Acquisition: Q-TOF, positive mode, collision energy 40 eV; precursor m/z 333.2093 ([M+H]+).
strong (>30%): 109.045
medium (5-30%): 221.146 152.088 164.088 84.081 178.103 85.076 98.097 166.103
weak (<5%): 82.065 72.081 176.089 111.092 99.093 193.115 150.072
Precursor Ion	C18H26FN4O+
Diagnostic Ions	109.045 = fluorobenzyl
Formula	C18H25FN4O
Groups	tertiary amine, benzene ring, aryl fluoride
Smiles	CCCc1noc(CN2CCCN(Cc3ccc(F)cc3)CC2)n1
Name	1-[(4-fluorophenyl)methyl]-4-[(3-propyl-1,2,4-oxadiazol-5-yl)methyl]-1,4-diazepane
